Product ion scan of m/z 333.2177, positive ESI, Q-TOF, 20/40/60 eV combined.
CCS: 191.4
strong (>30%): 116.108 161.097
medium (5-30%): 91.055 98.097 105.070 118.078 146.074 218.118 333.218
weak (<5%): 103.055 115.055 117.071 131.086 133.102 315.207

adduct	[M+H]+
neutral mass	332.2100
precursor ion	C19H29N2O3+
fragments	218.118 C13H16NO2+; 161.097 C11H13O+; 146.074 C10H10O+; 133.102 C10H13+; 118.078 C9H10+; 116.108 C6H14NO+; 98.097 C6H12N+
formula	C19H28N2O3
rdbe	7
groups	amide; alcohol; benzene ring
smiles	C(=O)(NCC(=O)N1CCCC(O)CC1)c1ccc(C(C)(C)C)cc1
